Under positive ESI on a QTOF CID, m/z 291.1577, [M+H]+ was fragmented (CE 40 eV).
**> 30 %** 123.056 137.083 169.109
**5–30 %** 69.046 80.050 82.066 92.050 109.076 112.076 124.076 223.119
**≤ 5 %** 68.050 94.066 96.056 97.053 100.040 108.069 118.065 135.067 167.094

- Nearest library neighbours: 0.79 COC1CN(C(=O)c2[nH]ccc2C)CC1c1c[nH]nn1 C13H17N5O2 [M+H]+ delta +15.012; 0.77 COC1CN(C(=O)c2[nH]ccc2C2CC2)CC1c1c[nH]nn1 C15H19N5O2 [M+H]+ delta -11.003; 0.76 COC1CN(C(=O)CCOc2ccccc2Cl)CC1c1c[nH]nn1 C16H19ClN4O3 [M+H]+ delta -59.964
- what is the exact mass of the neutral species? 290.1491
- Formula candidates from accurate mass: C8H21F3N6S (+1.3 ppm), C13H18N6O2 (+4.5 ppm), C10H22N6O2S (-7.1 ppm), C18H18N4 (-9.4 ppm); 22 CHNOPSFCl formulas within 10 ppm
- Identify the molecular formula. C13H18N6O2
- Can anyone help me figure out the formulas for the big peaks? 223.119 C10H15N4O2+, 169.109 C7H13N4O+, 137.083 C6H9N4+, 123.056 C6H7N2O+, 92.050 C6H6N+, 82.066 C5H8N+, 80.050 C5H6N+, 69.046 C3H5N2+
- Groups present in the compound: amide; methoxy; pyrrolidine; pyrazole
- Connectivity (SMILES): COC1CN(C(=O)CCn2cccn2)CC1c1c[nH]nn1
